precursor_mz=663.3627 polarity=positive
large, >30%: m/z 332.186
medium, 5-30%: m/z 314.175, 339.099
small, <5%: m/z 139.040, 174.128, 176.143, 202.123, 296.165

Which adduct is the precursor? [2M+H]+
Neutral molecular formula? C19H25NO4
Looking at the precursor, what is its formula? C38H51N2O8+
Determine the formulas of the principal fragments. 332.186 C19H26NO4+; 314.175 C19H24NO3+; 176.143 C12H18N+; 174.128 C12H16N+
Any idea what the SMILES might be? O=C(C1=CC(O)C(O)C(O)C1)N1CCCCC1Cc1ccccc1
Instrument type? Bruker timsTOF Pro 2
Which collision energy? 20/40/60 eV combined
Collision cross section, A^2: 248.3
